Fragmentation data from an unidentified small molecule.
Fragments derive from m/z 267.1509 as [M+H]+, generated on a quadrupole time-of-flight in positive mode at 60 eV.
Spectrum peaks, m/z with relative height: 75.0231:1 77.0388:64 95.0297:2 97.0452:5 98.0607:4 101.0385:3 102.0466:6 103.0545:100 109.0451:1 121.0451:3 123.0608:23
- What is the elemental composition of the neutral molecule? C14H19FN2O2
- Give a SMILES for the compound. O1CCN(CCc2ccccc2F)C(C(N)=O)C1C
